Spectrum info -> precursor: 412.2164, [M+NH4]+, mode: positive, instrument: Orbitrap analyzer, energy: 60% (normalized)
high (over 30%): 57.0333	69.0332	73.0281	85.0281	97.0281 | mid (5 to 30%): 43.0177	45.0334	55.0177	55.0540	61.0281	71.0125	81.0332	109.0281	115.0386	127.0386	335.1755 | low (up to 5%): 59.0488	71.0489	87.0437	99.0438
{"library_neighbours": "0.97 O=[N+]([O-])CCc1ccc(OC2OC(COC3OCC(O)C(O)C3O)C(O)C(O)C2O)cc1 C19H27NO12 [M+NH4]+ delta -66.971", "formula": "C17H30O10", "precursor_ion": "C17H34NO10+", "fragments": "97.0281 C5H5O2+, 85.0281 C4H5O2+, 73.0281 C3H5O2+, 69.0332 C4H5O+, 61.0281 C2H5O2+, 57.0333 C3H5O+, 55.0177 C3H3O+, 45.0334 C2H5O+", "class": "Fatty acyl glycosides", "groups": "alcohol, glycoside", "name": "(Z)-3-Hexenylvicianoside", "smiles": "C(CC=CCC)OC1OC(COC2OCC(O)C(O)C2O)C(O)C(O)C1O"}
